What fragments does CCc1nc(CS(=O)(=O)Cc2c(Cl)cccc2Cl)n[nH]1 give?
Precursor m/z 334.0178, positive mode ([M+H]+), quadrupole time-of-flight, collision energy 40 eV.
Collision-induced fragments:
96.056 ... 3, 110.072 ... 7, 111.079 ... 66, 115.054 ... 3, 116.062 ... 2, 123.000 ... 4, 158.977 ... 100, 234.079 ... 15
